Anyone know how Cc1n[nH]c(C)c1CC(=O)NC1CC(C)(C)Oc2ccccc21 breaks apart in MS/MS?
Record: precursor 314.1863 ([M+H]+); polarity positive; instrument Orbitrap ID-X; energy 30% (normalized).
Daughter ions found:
#m/z  Abundance  annotation
91.0540  2  C7H7+
109.0758  15  C6H9N2+
119.0489  17  C8H7O+
122.0598  19  C7H8NO+
133.0647  3  C9H9O+
133.1007  2  C10H13+
134.0962  3  C9H12N+
137.0708  5  C7H9N2O+
154.0973  16  C7H12N3O+
161.0959  100  C11H13O+
183.1127  6
190.1221  2  C12H16NO+
218.1178  5  C13H16NO2+
314.1868  10  C18H24N3O2+
